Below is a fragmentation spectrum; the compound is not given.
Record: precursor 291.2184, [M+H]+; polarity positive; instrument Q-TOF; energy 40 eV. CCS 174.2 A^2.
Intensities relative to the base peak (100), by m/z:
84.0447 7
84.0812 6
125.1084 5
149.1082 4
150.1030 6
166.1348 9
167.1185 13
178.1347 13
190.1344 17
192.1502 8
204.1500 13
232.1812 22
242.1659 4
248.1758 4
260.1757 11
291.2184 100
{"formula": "C16H26N4O", "smiles": "CCCCc1nc(C)cc(N2CCCC(C(=O)NC)C2)n1"}
